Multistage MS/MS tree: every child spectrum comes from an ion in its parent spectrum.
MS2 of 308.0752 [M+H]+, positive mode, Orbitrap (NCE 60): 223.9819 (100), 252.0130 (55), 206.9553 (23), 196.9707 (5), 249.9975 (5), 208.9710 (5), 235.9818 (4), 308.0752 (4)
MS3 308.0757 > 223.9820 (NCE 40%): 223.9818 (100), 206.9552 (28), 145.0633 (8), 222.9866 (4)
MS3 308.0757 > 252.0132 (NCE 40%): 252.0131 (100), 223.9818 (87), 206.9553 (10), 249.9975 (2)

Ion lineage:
C14H19BrN3+ -(C6H12)-> C8H7BrN3+
C14H19BrN3+ -(C4H8)-> C10H11BrN3+
Q: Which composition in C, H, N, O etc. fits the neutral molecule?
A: C14H18BrN3
Q: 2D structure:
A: CCCCN(CC)c1ncnc2ccc(Br)cc12
